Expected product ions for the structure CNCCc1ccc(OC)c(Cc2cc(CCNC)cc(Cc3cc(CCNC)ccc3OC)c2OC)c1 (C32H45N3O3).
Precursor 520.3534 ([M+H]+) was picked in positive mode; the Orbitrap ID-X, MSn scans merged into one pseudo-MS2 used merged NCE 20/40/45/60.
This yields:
data <- data.frame(mz = c(65.039, 66.046, 91.054, 92.049, 93.057, 95.049, 103.054, 115.054, 117.070, 119.085, 121.065, 134.073, 135.080, 146.096, 147.081, 149.096, 161.096, 176.107, 178.123, 520.354),
  intensity = c(12, 28, 48, 8, 100, 7, 8, 15, 15, 25, 8, 8, 14, 14, 23, 100, 10, 8, 30, 12),
  label = c(NA, NA, "C7H7+", NA, NA, NA, "C8H7+", "C9H7+", "C9H9+", "C9H11+", "C8H9O+", "C9H10O+", "C9H11O+", "C10H12N+", "C10H11O+", "C10H13O+", "C11H13O+", "C11H14NO+", "C11H16NO+", "C32H46N3O3+"))
